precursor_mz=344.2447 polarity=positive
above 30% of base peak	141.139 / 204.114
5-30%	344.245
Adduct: [M+H]+
Candidate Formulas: C19H29N5O (+0.6 ppm), C19H37NS2 (+2.0 ppm), C14H29F4N5 (+4.4 ppm), C11H30FN7O4 (+9.0 ppm); 12 CHNOPSFCl formulas within 10 ppm
Formula: C19H29N5O
Precursor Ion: C19H30N5O+
Fragments: 204.114 C11H14N3O+, 141.139 C8H17N2+
Smiles: O=C(NC1CCN(c2ccccn2)CC1)N1CCN2CCCCC2C1
Name: N-[1-(pyridin-2-yl)piperidin-4-yl]-octahydro-1H-pyrido[1,2-a]pyrazine-2-carboxamide
Instrument: Bruker timsTOF Pro 2
Collision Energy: 20 eV
Ccs: 188.4
